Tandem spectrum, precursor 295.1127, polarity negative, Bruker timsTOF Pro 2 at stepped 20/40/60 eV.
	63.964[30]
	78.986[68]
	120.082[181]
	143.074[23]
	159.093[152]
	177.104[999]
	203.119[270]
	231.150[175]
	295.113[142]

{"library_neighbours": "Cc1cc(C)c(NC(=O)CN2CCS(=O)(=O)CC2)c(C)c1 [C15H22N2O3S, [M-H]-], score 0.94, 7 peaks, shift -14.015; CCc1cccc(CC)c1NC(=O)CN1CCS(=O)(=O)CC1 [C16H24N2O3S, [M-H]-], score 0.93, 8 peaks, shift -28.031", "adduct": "[M-H]-", "neutral_mass": "296.1195", "candidate_formulas": "C14H17F5O (+0.1 ppm), C14H20N2O3S (+1.7 ppm), C12H22F2N2S2 (+2.5 ppm), C14H20F4S (-7.5 ppm); 34 CHNOPSFCl formulas within 10 ppm", "formula": "C14H20N2O3S", "precursor_ion": "C14H19N2O3S-", "smiles": "Cc1cccc(C)c1NC(=O)CN1CCS(=O)(=O)CC1", "name": "N-(2,6-dimethylphenyl)-2-(1,1-dioxo-1lambda6-thiomorpholin-4-yl)acetamide"}
